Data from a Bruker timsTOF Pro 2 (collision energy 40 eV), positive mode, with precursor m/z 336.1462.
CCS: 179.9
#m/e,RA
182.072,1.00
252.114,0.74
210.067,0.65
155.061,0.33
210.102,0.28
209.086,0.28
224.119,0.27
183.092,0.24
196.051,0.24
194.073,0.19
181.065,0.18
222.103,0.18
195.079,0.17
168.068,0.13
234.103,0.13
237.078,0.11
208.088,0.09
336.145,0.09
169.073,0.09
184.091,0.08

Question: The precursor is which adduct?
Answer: [M+H]+
Question: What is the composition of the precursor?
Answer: C18H18N5O2+
Question: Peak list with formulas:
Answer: 252.114 C15H14N3O+; 210.102 C13H12N3+; 210.067 C12H8N3O+; 182.072 C11H8N3+; 155.061 C10H7N2+
Question: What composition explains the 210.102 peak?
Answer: C13H12N3+
Question: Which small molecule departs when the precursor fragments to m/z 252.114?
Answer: C3H4N2O
Question: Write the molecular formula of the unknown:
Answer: C18H17N5O2
Question: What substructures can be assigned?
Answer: aniline nitrogen, nitrile, benzene ring, pyridine, morpholine
Question: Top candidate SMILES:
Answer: Cc1nnc(C2CN(c3c(C#N)cnc4ccccc34)CC(C)O2)o1
Question: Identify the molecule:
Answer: 4-[(2R,6R)-2-methyl-6-(5-methyl-1,3,4-oxadiazol-2-yl)morpholin-4-yl]quinoline-3-carbonitrile
